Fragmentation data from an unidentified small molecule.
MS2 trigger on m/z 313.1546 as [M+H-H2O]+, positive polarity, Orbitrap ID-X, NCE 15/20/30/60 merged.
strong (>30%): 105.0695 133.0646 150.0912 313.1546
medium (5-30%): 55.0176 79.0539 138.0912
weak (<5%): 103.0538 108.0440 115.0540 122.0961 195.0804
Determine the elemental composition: C18H22N2O4. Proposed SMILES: CCOc1ccc(NC(=O)NCC2(O)CCCc3occc32)cc1.
